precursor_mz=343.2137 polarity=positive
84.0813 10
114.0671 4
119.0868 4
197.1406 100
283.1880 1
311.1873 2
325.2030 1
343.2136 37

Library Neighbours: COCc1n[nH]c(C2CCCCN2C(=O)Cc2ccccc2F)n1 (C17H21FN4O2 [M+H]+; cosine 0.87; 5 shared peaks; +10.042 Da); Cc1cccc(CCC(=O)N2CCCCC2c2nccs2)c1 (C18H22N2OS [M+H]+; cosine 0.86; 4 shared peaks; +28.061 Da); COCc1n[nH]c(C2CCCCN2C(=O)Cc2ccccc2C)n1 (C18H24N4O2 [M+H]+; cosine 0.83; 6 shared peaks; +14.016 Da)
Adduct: [M+H]+
Neutral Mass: 342.2056
Formula: C19H26N4O2
Precursor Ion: C19H27N4O2+
Diagnostic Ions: 84.0813 = tetrahydropyridinium (piperidine type)
Smiles: COCc1n[nH]c(C2CCCCN2C(=O)Cc2c(C)cccc2C)n1
Instrument: Bruker timsTOF Pro 2
Collision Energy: 20 eV
Ccs: 183.6
